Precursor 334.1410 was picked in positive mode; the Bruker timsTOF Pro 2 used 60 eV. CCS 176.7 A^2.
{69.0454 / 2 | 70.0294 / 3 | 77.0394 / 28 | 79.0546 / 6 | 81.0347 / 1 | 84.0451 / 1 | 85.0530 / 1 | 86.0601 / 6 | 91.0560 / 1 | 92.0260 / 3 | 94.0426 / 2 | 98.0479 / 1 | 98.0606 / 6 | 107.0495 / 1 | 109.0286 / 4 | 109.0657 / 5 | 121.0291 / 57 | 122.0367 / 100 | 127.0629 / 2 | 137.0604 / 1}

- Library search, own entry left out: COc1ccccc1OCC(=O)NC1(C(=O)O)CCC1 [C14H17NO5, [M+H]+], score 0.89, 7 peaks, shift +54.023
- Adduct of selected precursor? [M+H]+
- Provide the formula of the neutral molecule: C16H19N3O5
- Which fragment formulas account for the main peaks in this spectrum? 122.0367 C5H4N3O+, 121.0291 C7H5O2+, 77.0394 C6H5+
- Signature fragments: 77.0394 = phenyl
- Suggested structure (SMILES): C1(c2nc(C)no2)COCCN1C(=O)COc1ccccc1OC
